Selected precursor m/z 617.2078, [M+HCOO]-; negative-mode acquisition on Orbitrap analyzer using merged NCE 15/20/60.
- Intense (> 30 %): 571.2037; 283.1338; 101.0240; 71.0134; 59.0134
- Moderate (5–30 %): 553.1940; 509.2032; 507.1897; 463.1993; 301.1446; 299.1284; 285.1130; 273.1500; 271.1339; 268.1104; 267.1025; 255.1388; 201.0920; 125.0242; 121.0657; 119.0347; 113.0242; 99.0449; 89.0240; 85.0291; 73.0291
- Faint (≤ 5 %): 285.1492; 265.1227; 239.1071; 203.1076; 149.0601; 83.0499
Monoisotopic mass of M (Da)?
572.2105
Formula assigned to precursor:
C27H37O16-
Which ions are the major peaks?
283.1338 C18H19O3-, 71.0134 C3H3O2-, 59.0134 C2H3O2-
What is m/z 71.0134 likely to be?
C3H3O2-
What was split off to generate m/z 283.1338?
C9H18O13
Marker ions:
113.0242 = hexuronic-acid or hexose ring fragment; 59.0134 = acetate or sugar cross-ring ion
Formula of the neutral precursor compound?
C26H36O14
Rings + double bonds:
9
Chemotaxonomic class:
Lipids and lipid-like molecules / Prenol lipids
From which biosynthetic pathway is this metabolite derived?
Terpenoids / Triterpenoids
Groups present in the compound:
lactone, alcohol, glycoside
Any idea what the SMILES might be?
C=C1C(O)C2(O)OCC34C(CC5C(C)=CC(OC6OC(CO)C(O)C(O)C6O)C(O)C5(C)C23)OC(=O)C(O)C14O
Identity:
Eurycomanol 2-O-
Family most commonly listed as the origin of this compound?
Simaroubaceae
